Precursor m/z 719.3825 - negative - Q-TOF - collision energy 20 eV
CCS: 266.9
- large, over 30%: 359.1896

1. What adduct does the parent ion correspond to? [2M-H]-
2. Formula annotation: C19H25FN4O2
